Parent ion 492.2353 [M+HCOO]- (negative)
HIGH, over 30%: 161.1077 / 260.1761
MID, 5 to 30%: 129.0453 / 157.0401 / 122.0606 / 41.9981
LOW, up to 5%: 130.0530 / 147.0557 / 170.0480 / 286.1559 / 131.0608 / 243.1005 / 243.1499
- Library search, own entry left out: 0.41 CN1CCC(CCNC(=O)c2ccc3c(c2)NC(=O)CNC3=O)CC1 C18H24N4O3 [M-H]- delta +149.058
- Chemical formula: C24H29N7O2
- Main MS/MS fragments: 260.1761 C15H22N3O-; 161.1077 C10H13N2-; 147.0557 C8H7N2O-; 130.0530 C8H6N2-; 129.0453 C8H5N2-; 122.0606 C7H8NO-; 41.9981 CNO-
- Structure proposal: CCCC(NC(=O)Cc1ccc(-n2cnnn2)cc1)C(=O)Nc1cccc(N2CCCC2)c1
- Instrument: Orbitrap ID-X
- Collision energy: NCE 60%
